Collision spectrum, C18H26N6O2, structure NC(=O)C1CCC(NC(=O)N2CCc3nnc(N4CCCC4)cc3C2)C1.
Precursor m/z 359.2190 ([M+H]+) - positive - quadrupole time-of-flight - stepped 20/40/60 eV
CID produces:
s >30%: m/z 359.2192	231.1245	205.1454	203.1294
m 5-30%: m/z 202.1216	177.1276	134.0720
w <5%: m/z 176.1187
Ion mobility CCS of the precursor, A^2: 192.8
